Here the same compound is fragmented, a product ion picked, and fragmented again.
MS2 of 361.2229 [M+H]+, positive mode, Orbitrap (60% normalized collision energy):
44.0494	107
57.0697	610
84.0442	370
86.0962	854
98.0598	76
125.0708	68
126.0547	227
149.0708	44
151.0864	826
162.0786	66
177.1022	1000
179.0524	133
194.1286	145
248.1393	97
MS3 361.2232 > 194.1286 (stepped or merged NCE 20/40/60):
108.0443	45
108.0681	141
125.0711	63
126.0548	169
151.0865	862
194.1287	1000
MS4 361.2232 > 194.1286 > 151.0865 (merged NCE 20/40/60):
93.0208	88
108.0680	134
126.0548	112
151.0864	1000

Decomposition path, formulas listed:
C19H29N4O3+ -(C9H13NO2)-> C10H16N3O+ -(C2H5N)-> C8H11N2O+
Formula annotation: C19H28N4O3
Can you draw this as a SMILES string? COc1ccnc(N2CCN(C(=O)C3CC(=O)N(CC(C)C)C3)CC2)c1
